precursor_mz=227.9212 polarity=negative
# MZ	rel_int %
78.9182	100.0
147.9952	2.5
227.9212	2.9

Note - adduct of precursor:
[M-H]-
Predicted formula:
C8H5BrClN
Q: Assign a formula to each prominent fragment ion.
78.9182 Br-
Groups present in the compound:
benzene ring, indole, aryl chloride, aryl bromide
Give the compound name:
6-bromo-3-chloro-1H-indole
Best-matching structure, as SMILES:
Clc1c[nH]c2cc(Br)ccc12
Instrument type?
Orbitrap ID-X
Energy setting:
NCE 60%
